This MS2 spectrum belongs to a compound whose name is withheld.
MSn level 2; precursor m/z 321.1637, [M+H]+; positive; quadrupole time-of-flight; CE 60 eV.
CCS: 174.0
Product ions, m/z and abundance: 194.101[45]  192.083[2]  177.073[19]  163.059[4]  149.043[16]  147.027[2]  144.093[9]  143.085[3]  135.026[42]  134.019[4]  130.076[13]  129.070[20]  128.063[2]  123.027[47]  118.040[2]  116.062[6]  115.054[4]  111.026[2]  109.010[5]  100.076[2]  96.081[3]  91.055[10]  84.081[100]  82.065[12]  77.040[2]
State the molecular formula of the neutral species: C17H24N2O2S. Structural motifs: amide; thioether; benzene ring; pyrrolidine. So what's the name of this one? N-(2-oxo-2-{3-[(phenylsulfanyl)methyl]pyrrolidin-1-yl}ethyl)butanamide. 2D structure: CCCC(=O)NCC(=O)N1CCC(CSc2ccccc2)C1.
